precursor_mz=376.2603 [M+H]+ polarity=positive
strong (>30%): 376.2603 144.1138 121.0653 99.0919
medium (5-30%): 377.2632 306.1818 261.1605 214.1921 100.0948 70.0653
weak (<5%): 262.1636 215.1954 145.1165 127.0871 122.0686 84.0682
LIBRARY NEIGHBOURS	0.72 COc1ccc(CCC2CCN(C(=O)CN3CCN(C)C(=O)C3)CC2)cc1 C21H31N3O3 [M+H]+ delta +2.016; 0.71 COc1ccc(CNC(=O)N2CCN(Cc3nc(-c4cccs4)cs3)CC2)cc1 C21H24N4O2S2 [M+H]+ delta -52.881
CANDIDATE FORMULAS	C21H33N3O3 (+2.2 ppm), C15H34N7O2P (+5.0 ppm), C16H33F4N3O2 (+5.7 ppm); 21 CHNOPSFCl formulas within 10 ppm
FORMULA	C21H33N3O3
PRECURSOR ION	C21H34N3O3+
SMILES	CCC(C)(C)NC(=O)CN1CCN(C(=O)CCc2ccc(OC)cc2)CC1
INSTRUMENT	Bruker timsTOF Pro 2
COLLISION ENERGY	stepped 20/40/60 eV
CCS	191.4
